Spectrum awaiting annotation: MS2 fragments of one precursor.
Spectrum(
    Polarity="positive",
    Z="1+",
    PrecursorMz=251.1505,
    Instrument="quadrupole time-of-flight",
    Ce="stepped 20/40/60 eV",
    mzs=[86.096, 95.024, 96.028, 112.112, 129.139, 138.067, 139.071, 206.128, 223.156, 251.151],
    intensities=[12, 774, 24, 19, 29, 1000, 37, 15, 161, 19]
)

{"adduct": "[M+H]+", "neutral_mass": "250.1430", "precursor_ion": "C12H19N4O2+", "fragments": "223.156 C11H19N4O+, 138.067 C6H8N3O+, 95.024 C4H3N2O+", "formula": "C12H18N4O2", "rdbe": "6", "smiles": "c1(C(=O)N2CCNC(=O)C2CC(C)C)cn[nH]c1"}
